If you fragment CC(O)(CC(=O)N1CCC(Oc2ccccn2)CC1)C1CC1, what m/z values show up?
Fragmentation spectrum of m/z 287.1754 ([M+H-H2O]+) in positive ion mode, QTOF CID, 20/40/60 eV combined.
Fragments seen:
ms2:
  - mz: 287.176
    intensity: 28
    label: "C17H23N2O2+"
  - mz: 204.102
    intensity: 13
    label: "C12H14NO2+"
  - mz: 192.139
    intensity: 100
    label: "C12H18NO+"
  - mz: 150.092
    intensity: 23
    label: "C9H12NO+"
  - mz: 110.062
    intensity: 30
    label: "C6H8NO+"
  - mz: 109.065
    intensity: 83
    label: "C7H9O+"
  - mz: 96.045
    intensity: 38
    label: "C5H6NO+"
  - mz: 84.082
    intensity: 45
    label: "C5H10N+"
  - mz: 81.071
    intensity: 45
    label: "C6H9+"
  - mz: 79.055
    intensity: 25
    label: "C6H7+"
  - mz: 78.035
    intensity: 21
    label: "C5H4N+"
  - mz: 77.039
    intensity: 10
Ion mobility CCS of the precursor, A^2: 166.2
